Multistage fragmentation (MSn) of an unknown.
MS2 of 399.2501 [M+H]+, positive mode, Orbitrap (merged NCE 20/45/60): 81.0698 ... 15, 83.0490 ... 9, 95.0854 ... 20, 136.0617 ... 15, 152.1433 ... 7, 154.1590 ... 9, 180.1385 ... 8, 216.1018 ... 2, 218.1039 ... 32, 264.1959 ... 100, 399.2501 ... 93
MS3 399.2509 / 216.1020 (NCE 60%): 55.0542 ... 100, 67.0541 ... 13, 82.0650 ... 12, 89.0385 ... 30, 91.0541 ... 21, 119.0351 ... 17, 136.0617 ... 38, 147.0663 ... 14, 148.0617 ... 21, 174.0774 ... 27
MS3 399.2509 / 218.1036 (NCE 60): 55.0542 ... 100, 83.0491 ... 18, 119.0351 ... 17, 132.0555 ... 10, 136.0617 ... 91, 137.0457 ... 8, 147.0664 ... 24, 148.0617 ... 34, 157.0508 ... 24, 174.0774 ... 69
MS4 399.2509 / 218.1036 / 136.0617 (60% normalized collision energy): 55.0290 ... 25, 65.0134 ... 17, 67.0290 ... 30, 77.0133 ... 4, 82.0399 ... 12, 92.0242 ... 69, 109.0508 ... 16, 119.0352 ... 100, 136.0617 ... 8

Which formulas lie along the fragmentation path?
C21H31N6O2+, minus C11H19NO gives C10H12N5O+, minus C5H6O gives C5H6N5+
Molecular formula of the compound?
C21H30N6O2
Structure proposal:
Nc1ncnc2c1ncn2CC1CCC(C(=O)N2CCCC3(CCCCC3)C2)O1
